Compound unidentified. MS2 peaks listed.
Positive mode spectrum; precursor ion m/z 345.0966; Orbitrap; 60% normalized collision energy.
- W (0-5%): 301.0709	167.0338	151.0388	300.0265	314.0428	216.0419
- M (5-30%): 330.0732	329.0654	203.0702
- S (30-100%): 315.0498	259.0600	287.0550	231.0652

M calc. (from [M+H]+): 345.0966 - 1.0073 = 344.0893 Da
Q: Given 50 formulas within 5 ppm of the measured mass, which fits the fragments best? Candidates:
C16H18F2O4S -0.2 ppm, 99%
C18H16O7 -0.8 ppm, 100%
C9H18FN4O7P -1.1 ppm, 98%
Fragment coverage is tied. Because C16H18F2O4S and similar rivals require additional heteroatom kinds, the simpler C18H16O7 is chosen (-0.8 ppm; RDBE 11).
Major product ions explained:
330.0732 C17H14O7+, loss of a methyl radical (CH3)
329.0654 C17H13O7+, loss of CH4
315.0498 C16H11O7+, loss of C2H6
301.0709 C16H13O6+, loss of C2H4O
287.0550 C15H11O6+, loss of C3H6O
Biosynthetic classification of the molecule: Shikimates and Phenylpropanoids / Flavonoids
Annotated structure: Ayanin (C18H16O7), COc1cc(O)c2c(=O)c(OC)c(-c3ccc(OC)c(O)c3)oc2c1
